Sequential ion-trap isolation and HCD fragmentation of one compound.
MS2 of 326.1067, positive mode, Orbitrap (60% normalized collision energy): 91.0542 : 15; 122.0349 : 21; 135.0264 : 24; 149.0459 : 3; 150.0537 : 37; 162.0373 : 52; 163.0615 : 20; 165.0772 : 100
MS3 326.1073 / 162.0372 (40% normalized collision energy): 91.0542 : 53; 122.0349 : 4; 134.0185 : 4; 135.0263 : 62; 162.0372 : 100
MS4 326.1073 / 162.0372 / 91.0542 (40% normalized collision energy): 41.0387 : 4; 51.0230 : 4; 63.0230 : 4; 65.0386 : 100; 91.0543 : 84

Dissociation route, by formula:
C16H16N5OS+, minus C7H8N4O gives C9H8NS+
ADDUCT	[M+H]+
FORMULA	C16H15N5OS
SMILES	CN(C)c1ncc(NC(=O)c2nc(-c3ccccc3)cs2)cn1
